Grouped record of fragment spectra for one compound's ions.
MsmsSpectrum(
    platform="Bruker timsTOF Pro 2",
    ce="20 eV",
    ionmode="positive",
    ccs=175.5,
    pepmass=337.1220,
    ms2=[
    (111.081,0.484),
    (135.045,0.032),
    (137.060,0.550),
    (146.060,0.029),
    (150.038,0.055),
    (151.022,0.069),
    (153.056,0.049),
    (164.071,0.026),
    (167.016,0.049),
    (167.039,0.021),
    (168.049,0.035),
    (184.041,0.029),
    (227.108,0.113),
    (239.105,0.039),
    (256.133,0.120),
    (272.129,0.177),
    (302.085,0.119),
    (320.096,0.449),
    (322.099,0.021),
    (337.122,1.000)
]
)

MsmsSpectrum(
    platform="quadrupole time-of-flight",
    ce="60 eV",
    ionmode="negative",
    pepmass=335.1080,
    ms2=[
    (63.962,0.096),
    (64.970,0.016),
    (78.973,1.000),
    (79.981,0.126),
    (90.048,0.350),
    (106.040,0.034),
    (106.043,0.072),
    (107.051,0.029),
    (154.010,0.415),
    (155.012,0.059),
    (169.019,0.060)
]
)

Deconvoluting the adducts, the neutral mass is 336.1147 from 337.1220 as [M+H]+, 336.1153 from 335.1080 as [M-H]-.
Suggest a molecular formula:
C16H20N2O4S
Note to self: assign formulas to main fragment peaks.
from the [M+H]+ precursor, 320.096 C16H18NO4S+, 302.085 C16H16NO3S+, 256.133 C16H18NO2+, 137.060 C8H9O2+, 111.081 C7H11O+
Q: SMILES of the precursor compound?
Cc1oc(C)c(C(=O)NCCc2ccc(S(N)(=O)=O)cc2)c1C
